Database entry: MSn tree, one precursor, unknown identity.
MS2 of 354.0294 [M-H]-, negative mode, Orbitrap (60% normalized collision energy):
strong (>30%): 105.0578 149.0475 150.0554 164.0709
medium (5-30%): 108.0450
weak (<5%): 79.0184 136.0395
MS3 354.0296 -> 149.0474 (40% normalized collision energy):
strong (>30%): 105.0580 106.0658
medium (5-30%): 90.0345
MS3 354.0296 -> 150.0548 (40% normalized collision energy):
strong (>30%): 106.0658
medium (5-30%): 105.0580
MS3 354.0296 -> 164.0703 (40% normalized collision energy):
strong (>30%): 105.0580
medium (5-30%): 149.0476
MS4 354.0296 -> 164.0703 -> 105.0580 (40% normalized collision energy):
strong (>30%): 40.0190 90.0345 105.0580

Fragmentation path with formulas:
C16H14Cl2NO4- -(C8H7Cl2O2)-> C8H7NO2-
FORMULA	C16H15Cl2NO4
SMILES	COC(=O)C1=C(C)NC(C)=C(C(=O)O)C1c1cccc(Cl)c1Cl
NAME	4-(2,3-Dichlorophenyl)-5-(methoxycarbonyl)-2,6-dimethyl-1,4-dihydropyridine-3-carboxylic acid
